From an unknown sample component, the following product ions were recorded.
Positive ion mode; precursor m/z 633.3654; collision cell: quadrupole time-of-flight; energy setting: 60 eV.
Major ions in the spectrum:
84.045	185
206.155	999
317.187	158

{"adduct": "[2M+H]+", "neutral_mass": "316.1787", "precursor_ion": "C36H49N4O6+", "fragments": "317.187 C18H25N2O3+, 206.155 C13H20NO+, 84.045 C4H6NO+", "formula": "C18H24N2O3", "rdbe": "8", "groups": "amide; lactam; methoxy; benzene ring; piperidine", "smiles": "COc1ccccc1CC1CCN(C(=O)C2CCC(=O)N2)CC1"}
